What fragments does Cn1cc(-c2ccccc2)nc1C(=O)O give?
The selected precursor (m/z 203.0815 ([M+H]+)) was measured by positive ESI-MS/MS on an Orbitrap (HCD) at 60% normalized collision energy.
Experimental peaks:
103.0543 4 | 115.0418 5 | 116.0496 4 | 130.0652 6 | 142.0527 100 | 155.0605 2 | 156.0683 3 | 157.0762 7
